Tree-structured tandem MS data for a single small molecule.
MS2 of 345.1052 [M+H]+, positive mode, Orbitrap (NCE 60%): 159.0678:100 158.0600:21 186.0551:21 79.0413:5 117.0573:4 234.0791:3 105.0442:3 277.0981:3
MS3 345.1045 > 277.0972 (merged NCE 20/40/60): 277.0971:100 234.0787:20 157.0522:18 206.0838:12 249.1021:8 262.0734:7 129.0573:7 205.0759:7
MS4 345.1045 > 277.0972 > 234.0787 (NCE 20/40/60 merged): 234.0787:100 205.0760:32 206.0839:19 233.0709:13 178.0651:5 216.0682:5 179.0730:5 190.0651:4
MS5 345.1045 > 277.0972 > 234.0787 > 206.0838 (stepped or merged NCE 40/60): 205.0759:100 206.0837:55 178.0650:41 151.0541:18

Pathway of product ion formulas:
C18H15F2N2O3+ -(CH2F2O)-> C17H13N2O2+ -(C2H3O)-> C15H10N2O+ -(CO)-> C14H10N2+
FORMULA	C18H14F2N2O3
NAME	N-[3-(difluoromethoxy)phenyl]-6-methoxyquinoline-4-carboxamide
SMILES	c1c(NC(=O)c2ccnc3ccc(OC)cc23)cccc1OC(F)F
